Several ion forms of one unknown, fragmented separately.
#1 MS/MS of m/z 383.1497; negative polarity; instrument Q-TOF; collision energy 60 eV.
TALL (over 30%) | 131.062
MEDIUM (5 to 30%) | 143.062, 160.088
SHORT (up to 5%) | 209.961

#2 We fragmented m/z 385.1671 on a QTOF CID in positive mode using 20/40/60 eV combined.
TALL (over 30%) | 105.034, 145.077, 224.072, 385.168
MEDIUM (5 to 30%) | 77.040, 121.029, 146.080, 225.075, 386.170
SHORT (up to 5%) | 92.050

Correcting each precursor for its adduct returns 384.1570 from 383.1497 as [M-H]-; 384.1598 from 385.1671 as [M+H]+.
{"formula": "C23H20N4O2", "fragments": "from the [M-H]- precursor, 160.088 C9H10N3-, 143.062 C9H7N2-, 131.062 C8H7N2-", "smiles": "O=C(NCCc1nc2ccccc2[nH]1)c1ccc(NC(=O)c2ccccc2)cc1"}
